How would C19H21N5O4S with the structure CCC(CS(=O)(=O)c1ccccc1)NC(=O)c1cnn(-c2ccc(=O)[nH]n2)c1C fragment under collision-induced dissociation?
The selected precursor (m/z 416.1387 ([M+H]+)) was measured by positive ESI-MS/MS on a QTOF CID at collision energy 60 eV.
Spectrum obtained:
strong (>30%): 203.0576 [C9H7N4O2+] 148.0517 146.0485
medium (5-30%): 109.0405 [C5H5N2O+] 175.0620 [C8H7N4O+] 122.0361 [C5H4N3O+]
weak (<5%): 147.0582 108.0564 [C5H6N3+]
CCS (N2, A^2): 203.2
